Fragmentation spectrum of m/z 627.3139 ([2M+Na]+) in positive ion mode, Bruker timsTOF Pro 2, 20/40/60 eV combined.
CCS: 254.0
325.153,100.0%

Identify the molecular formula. C17H22N2O3
Main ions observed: 325.153 C17H22N2NaO3+
